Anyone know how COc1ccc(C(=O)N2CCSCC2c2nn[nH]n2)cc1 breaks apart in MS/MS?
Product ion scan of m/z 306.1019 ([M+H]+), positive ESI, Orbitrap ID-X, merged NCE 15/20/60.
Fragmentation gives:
135.0436 -> 100, 125.0594 -> 13, 105.0444 -> 3, 95.0488 -> 19, 92.0254 -> 5, 79.0539 -> 3
